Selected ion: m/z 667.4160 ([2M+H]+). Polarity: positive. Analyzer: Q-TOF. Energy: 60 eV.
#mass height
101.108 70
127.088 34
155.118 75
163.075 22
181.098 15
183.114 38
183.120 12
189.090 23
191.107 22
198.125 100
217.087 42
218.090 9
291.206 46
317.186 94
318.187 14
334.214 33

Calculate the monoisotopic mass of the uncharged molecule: 333.2052. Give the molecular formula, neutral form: C18H27N3O3. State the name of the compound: 4-[3-(2,3,5-trimethylphenoxy)propanoyl]-1,4-diazepane-1-carboxamide. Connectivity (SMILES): Cc1cc(C)c(C)c(OCCC(=O)N2CCCN(C(N)=O)CC2)c1.
